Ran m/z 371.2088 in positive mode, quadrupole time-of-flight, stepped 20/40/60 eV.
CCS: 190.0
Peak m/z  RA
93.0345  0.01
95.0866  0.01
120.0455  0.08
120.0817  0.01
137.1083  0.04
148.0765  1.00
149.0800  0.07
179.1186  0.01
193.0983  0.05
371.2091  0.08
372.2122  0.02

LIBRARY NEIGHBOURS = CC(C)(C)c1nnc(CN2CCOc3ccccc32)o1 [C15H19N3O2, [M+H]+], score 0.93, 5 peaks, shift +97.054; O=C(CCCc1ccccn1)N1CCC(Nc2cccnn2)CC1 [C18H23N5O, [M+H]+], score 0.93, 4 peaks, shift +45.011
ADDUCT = [M+H]+
CANDIDATE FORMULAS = C17H35FO3S2 (+1.0 ppm), C20H26N4O3 (+2.8 ppm), C11H31N8O2PS (-3.5 ppm), C15H26F4N4O2 (+6.3 ppm), C15H24F2N8O (-7.0 ppm); 53 CHNOPSFCl formulas within 10 ppm
FORMULA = C20H26N4O3
FRAGMENTS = 193.0983 C10H13N2O2+; 148.0765 C9H10NO+; 137.1083 C8H13N2+; 120.0455 C7H6NO+
SMILES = n1oc(C)nc1C1(NC(=O)CN2CCOc3ccccc32)CCCCCC1
NAME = 2-(3,4-dihydro-2H-1,4-benzoxazin-4-yl)-N-[1-(5-methyl-1,2,4-oxadiazol-3-yl)cycloheptyl]acetamide
